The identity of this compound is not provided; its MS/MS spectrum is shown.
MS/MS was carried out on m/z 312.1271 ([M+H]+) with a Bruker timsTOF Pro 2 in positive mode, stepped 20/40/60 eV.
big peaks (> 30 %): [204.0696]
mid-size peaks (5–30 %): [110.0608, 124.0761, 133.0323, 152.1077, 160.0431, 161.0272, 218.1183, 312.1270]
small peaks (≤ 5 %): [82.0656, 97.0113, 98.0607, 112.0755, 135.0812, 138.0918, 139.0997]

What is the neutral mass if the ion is [M+H]+? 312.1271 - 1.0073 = 311.1198 Da.
formula_candidates=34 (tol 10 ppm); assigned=C15H21NO4S; error=+2.2 ppm; rdbe=6
With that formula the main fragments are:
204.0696 C8H14NO3S+, loss of C7H8O
161.0272 C6H9O3S+, loss of C9H13NO
160.0431 C6H10NO2S+, loss of C9H12O2
133.0323 C5H9O2S+, loss of C10H13NO2
110.0608 C6H8NO+, loss of C9H14O3S
Putative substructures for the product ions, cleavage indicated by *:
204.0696 *CCNC(=O)CC1CCS(=O)(=O)C1
161.0272 *C(=O)CC1CCS(=O)(=O)C1
133.0323 *CC1CCS(=O)(=O)C1
Conclusion: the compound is Cc1ccc(OCCNC(=O)CC2CCS(=O)(=O)C2)cc1, formula C15H21NO4S.
